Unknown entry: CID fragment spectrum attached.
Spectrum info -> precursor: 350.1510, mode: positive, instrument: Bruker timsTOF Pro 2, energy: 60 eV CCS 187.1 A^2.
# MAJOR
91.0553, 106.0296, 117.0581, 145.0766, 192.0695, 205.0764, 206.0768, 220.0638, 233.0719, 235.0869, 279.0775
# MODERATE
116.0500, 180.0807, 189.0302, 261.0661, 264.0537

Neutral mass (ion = [M+H]+): 350.1510 - 1.0073 = 349.1437 Da.
At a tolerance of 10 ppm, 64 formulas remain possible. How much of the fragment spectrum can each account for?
C18H24NO4P -1.6 ppm, 96%
C20H19N3O3 +3.1 ppm, 96%
C10H17F2N9O3 +4.2 ppm, 89%
C16H23F3NO2P +5.4 ppm, 92%
Equal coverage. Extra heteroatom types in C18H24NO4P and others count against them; C20H19N3O3 stands (+3.1 ppm, RDBE 13).
Fragments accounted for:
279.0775 C16H11N2O3+, loss of pyrrolidine (C4H9N)
235.0869 C15H11N2O+, loss of C5H9NO2
233.0719 C15H9N2O+, loss of C5H11NO2
220.0638 C14H8N2O+, loss of C6H12NO2
205.0764 C14H9N2+, loss of C6H11NO3
189.0302 C9H5N2O3+, loss of C11H15N
91.0553 C7H7+, loss of C13H13N3O3
Fragment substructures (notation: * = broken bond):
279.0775 *c1nc2cc(C(=O)O)ccc2c(=O)n1-c1cccc(C)c1
235.0869 *c1ccc2c(=O)n(-c3cccc(C)c3)c(*)nc2c1
233.0719 *c1ccc2c(=O)n(-c3cccc(C)c3)c(*)nc2c1
189.0302 *c1nc2cc(C(=O)O)ccc2c(=O)n1*
Correct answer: Cc1cccc(-n2c(N3CCCC3)nc3cc(C(=O)O)ccc3c2=O)c1 with formula C20H19N3O3
